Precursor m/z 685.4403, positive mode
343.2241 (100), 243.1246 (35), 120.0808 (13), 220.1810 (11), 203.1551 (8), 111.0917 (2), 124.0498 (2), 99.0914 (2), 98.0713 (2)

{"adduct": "[2M+H]+", "formula": "C18H26N6O", "fragments": "343.2241 C18H27N6O+, 243.1246 C13H15N4O+, 220.1810 C13H22N3+, 203.1551 C13H19N2+, 120.0808 C8H10N+", "smiles": "CN1CCN(Cc2ccc(CNC(=O)Nc3ccn(C)n3)cc2)CC1", "instrument": "Bruker timsTOF Pro 2", "collision_energy": "stepped 20/40/60 eV", "ccs": "259.9"}
